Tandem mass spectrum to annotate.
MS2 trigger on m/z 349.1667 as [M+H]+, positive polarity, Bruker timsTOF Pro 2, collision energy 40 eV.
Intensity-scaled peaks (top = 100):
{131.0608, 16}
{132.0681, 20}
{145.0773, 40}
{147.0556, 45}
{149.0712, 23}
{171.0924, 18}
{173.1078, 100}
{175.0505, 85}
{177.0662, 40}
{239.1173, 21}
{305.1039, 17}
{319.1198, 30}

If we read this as [M+H]+, the neutral should be 349.1667 - 1.0073 = 348.1594 Da.
Taking C20H20N4O2 from the 61 candidates at 10 ppm (+2.3 ppm error, RDBE 13).
Explained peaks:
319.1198 C18H15N4O2+, loss of C2H6
177.0662 C9H9N2O2+, loss of C11H12N2
175.0505 C9H7N2O2+, loss of C11H14N2
173.1078 C11H13N2+, loss of C9H8N2O2
171.0924 C11H11N2+, loss of C9H10N2O2
149.0712 C8H9N2O+, loss of C12H12N2O
147.0556 C8H7N2O+, loss of C12H14N2O
145.0773 C9H9N2+, loss of C11H12N2O2
132.0681 C8H8N2+, loss of C12H13N2O2
Give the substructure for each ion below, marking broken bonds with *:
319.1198 *c1noc2ncc(C(=O)N3CCN(C4CC4)c4ccccc43)cc12
177.0662 *C(=O)c1cnc2onc(CC)c2c1
175.0505 *C(=O)c1cnc2onc(CC)c2c1
173.1078 *N1CCN(C2CC2)c2ccccc21
Assigned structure CCc1noc2ncc(C(=O)N3CCN(C4CC4)c4ccccc43)cc12; molecular formula C20H20N4O2.
